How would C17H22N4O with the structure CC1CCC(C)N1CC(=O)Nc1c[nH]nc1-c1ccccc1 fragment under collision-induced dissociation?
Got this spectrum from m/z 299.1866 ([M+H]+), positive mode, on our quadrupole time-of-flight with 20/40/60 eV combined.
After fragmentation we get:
{(112.112, 100); (299.187, 75); (83.085, 6); (160.087, 5); (220.145, 3); (133.076, 2); (297.172, 2)}
Collision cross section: 168.9
